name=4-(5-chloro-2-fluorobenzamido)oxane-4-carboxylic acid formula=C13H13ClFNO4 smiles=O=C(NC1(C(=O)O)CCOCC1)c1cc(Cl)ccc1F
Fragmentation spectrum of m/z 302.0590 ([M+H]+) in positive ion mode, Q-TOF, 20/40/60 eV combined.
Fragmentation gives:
strong (>30%): 156.986 128.991
medium (5-30%): 256.054 238.044 108.984
weak (<5%): 226.045 100.076 99.045
